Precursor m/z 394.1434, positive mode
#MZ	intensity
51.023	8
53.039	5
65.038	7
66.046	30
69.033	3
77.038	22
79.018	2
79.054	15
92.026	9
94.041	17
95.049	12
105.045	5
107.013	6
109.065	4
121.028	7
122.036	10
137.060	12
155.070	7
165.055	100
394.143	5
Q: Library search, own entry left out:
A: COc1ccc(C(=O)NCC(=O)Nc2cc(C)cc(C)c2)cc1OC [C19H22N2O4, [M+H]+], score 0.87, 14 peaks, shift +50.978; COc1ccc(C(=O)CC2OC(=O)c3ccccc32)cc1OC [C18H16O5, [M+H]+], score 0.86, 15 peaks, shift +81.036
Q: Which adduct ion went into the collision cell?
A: [M+H]+
Q: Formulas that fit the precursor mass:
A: C16H17F2N7O3 (+0.1 ppm), C18H23N3O5S (+0.7 ppm), C9H23ClF2N9O2P (-2.0 ppm), C16H25FNO7P (+2.2 ppm), C15H21F6NO4 (-3.4 ppm); 64 CHNOPSFCl formulas within 5 ppm
Q: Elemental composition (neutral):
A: C18H23N3O5S
Q: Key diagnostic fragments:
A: 77.038 = phenyl
Q: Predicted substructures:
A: amide; sulfone; methoxy; benzene ring; piperidine; imidazole
Q: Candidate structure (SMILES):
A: COc1ccc(C(=O)N2CCC(S(=O)(=O)c3nccn3C)CC2)cc1OC
Q: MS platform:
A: Orbitrap ID-X, MSn scans merged into one pseudo-MS2
Q: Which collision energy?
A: NCE 20/30/40/60 merged
